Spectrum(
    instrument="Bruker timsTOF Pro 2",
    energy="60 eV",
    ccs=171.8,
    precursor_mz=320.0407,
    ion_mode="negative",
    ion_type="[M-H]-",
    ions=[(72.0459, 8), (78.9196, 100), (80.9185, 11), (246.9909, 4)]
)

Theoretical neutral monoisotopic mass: 321.0477. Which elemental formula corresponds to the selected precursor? C14H15BrN3O-. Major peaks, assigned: 78.9196 Br-; 72.0459 C3H6NO-. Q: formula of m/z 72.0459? C3H6NO-. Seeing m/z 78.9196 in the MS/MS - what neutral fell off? C14H15N3O. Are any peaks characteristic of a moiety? 78.9196 = bromide. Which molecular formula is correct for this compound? C14H16BrN3O. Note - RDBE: 8. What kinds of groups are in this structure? amide, benzene ring, imidazole, aryl bromide. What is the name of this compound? N-{1-[4-(4-bromophenyl)-1H-imidazol-2-yl]ethyl}propanamide. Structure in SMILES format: CCC(=O)NC(C)c1nc(-c2ccc(Br)cc2)c[nH]1.
